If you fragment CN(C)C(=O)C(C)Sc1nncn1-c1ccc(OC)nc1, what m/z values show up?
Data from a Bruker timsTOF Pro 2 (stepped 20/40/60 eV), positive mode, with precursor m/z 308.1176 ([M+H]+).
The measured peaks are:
72.0811|0.068 C4H10N+
100.0762|0.023 C5H10NO+
135.0498|0.022
152.0048|0.050
167.0283|0.180
177.0779|0.028 C8H9N4O+
209.0497|0.023 C8H9N4OS+
235.0654|0.385 C10H11N4OS+
237.0637|0.028
263.0605|1.000 C11H11N4O2S+
265.0571|0.062
308.1181|0.026 C13H18N5O2S+
CCS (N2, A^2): 170.3
